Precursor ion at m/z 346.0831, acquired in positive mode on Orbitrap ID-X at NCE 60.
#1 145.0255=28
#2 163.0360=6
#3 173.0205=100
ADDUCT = [M+H]+
CANDIDATE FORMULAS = C14H14F3N3O2S (-0.2 ppm), C12H8F5N7 (-0.9 ppm), C16H18ClF2NOS (-2.2 ppm); 49 CHNOPSFCl formulas within 5 ppm
FORMULA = C14H14F3N3O2S
GROUPS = amide, thioether, benzene ring, trifluoromethyl
SMILES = CCCSc1nnc(CNC(=O)c2cccc(C(F)(F)F)c2)o1
